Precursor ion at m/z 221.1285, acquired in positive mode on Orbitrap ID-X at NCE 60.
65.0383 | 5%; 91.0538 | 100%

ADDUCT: [M+H]+
FORMULA: C12H16N2O2
DIAGNOSTIC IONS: 91.0538 = benzyl/tropylium
SMILES: NC1CCN(C(=O)OCc2ccccc2)C1
